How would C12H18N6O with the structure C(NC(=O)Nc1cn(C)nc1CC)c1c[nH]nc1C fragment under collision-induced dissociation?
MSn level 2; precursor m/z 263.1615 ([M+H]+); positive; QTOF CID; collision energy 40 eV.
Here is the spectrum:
| m/z | rel. int. | ion |
|---|---|---|
| 152.0826 | 100 | C7H10N3O+ |
| 137.0590 | 7 |  |
| 136.0527 | 3 |  |
| 135.0561 | 4 | C7H7N2O+ |
| 124.0516 | 34 | C5H6N3O+ |
| 111.0562 | 3 |  |
| 109.0772 | 7 | C6H9N2+ |
| 97.0404 | 3 |  |
| 95.0614 | 28 | C5H7N2+ |
| 83.0614 | 4 | C4H7N2+ |
| 82.0660 | 2 |  |
| 81.0456 | 4 | C4H5N2+ |
CCS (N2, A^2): 165.2
